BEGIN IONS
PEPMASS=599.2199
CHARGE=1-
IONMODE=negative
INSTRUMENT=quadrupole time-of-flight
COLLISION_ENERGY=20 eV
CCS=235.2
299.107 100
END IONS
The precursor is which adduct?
[2M-H]-
Which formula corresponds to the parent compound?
C13H20N2O4S
Product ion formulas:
299.107 C13H19N2O4S-
